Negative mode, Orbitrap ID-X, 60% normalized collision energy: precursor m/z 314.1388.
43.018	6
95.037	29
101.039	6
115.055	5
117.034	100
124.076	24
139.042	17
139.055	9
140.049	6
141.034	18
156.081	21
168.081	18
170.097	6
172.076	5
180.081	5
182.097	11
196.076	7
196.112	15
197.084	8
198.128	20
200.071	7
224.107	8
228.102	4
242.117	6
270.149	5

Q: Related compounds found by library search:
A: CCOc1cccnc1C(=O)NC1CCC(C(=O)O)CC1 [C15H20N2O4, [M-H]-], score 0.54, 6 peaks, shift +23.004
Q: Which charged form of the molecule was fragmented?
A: [M-H]-
Q: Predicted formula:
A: C18H21NO4
Q: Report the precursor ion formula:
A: C18H20NO4-
Q: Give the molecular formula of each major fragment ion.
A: 198.128 C14H16N-; 168.081 C12H10N-; 156.081 C11H10N-
Q: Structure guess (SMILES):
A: CCCn1c(C)c(C(=O)OCC)c(O)c(-c2ccccc2)c1=O
Q: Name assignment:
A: ethyl 4-hydroxy-2-methyl-6-oxo-5-phenyl-1-propyl-1,6-dihydro-3-pyridinecarboxylate
